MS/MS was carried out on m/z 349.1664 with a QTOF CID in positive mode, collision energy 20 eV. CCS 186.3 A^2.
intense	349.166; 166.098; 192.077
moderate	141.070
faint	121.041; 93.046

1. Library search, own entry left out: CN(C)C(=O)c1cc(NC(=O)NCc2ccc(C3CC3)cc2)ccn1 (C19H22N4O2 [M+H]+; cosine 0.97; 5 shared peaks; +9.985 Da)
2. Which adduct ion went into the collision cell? [M+H]+
3. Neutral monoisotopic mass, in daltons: 348.1586
4. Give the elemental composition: C20H20N4O2
5. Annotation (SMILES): CN(C)C(=O)c1cc(NC(=O)NCc2ccc3ccccc3c2)ccn1
